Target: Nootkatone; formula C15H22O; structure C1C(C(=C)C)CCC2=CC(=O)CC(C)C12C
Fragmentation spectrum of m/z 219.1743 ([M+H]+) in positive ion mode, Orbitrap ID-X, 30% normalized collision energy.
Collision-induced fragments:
MZ 67.0540; height 22 / MZ 69.0696; height 27 / MZ 81.0697; height 100 / MZ 93.0697; height 42 / MZ 95.0854; height 42 / MZ 97.0646; height 35 / MZ 107.0853; height 34 / MZ 109.1010; height 43 / MZ 111.0803; height 52 / MZ 121.1011; height 33 / MZ 123.1167; height 47 / MZ 135.0805; height 31 / MZ 135.1168; height 26 / MZ 145.1012; height 25 / MZ 149.0962; height 51 / MZ 159.1169; height 21 / MZ 163.1119; height 95 / MZ 219.1750; height 54
